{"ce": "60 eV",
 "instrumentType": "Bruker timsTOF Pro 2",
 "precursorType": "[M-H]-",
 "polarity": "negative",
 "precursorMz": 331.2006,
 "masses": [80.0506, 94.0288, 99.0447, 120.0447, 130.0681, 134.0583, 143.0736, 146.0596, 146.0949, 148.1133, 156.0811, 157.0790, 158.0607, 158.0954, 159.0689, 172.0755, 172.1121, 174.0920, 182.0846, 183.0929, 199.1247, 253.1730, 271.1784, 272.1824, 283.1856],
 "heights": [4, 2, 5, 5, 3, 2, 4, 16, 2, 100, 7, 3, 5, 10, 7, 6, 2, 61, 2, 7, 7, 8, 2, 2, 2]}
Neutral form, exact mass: 332.2100
Which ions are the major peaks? 174.0920 C11H12NO-; 148.1133 C10H14N-; 146.0596 C9H8NO-
Give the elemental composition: C19H28N2O3
RDBE: 7
Annotated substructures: amide, tertiary amine, benzene ring, morpholine
SMILES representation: Cc1cccc(C(C)C)c1NC(=O)CN1CCOC2COCCC21
